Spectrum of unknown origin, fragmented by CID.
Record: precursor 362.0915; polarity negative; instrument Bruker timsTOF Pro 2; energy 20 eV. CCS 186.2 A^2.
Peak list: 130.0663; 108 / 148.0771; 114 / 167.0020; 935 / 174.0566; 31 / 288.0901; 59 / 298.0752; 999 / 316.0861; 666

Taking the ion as [M+HCOO]-, the neutral mass is 362.0915 - 44.9982 = 317.0933 Da.
Elemental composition C16H16ClN3O2 (+0.6 ppm, RDBE 10), picked from 55 formulas within 10 ppm.
Major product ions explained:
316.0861 C16H15ClN3O2-, loss of formic acid from the adduct (CH2O2)
298.0752 C16H13ClN3O-, loss of CH4O3
167.0020 C7H4ClN2O-, loss of C10H13NO3
148.0771 C9H10NO-, loss of C8H7ClN2O3
130.0663 C9H8N-, loss of C8H9ClN2O4
Possible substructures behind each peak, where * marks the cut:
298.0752 *C1Cc2ccccc2C1NC(=O)NCc1ccc(Cl)cn1
167.0020 *C(=O)NCc1ccc(Cl)cn1
148.0771 *NC1c2ccccc2CC1O
130.0663 *NC1c2ccccc2CC1*
With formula C16H16ClN3O2, the structure that explains the spectrum is C1c2ccccc2C(NC(=O)NCc2ccc(Cl)cn2)C1O.
